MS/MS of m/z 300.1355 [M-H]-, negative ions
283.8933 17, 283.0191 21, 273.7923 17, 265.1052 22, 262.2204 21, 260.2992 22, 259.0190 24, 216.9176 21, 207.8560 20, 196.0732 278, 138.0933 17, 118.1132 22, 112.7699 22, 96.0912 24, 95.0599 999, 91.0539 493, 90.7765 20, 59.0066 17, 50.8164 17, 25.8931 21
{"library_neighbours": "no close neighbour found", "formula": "C16H19N3O3", "precursor_ion": "C16H18N3O3-", "fragments": "196.0732 C8H10N3O3-, 95.0599 C5H7N2-, 91.0539 C7H7-", "smiles": "Cc1cc(C(=O)N(CCc2ccccc2)CC(=O)O)nn1C", "instrument": "Bruker timsTOF Pro 2", "collision_energy": "40 eV", "ccs": "188.0"}
